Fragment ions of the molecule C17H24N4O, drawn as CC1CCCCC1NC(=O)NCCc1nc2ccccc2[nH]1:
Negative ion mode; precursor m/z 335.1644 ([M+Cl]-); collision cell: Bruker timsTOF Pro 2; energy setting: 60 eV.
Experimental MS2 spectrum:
+++ [over 30%]: 131.061 [C8H7N2-]
++ [5 to 30%]: 130.054 [C8H6N2-] 160.088 [C9H10N3-]
Collision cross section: 259.1
